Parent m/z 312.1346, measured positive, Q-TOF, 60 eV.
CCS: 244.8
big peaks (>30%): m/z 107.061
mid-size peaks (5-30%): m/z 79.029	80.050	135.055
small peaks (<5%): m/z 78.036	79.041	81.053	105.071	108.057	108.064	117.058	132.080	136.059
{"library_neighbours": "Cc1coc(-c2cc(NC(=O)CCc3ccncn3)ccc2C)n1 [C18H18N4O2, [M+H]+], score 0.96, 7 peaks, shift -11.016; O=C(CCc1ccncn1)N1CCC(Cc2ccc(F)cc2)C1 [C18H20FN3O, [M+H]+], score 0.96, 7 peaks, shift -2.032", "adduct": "[M+H]+", "candidate_formulas": "C17H17N3O3 (+1.1 ppm), C12H17F4N3O2 (+5.3 ppm), C12H23F2N3S2 (-9.1 ppm); 37 CHNOPSFCl formulas within 10 ppm", "formula": "C17H17N3O3", "rdbe": "11", "smiles": "O=C(O)C1c2ccccc2CCN1C(=O)CCc1ccncn1", "name": "2-[3-(pyrimidin-4-yl)propanoyl]-1,2,3,4-tetrahydroisoquinoline-1-carboxylic acid"}
